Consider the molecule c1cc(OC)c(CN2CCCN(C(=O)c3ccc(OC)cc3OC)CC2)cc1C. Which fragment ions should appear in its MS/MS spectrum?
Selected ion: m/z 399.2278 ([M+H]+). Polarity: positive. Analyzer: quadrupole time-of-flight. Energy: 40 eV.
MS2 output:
77.039:4%
79.055:5%
103.055:3%
105.070:57%
107.086:8%
135.081:98%
165.055:100%
299.127:2%
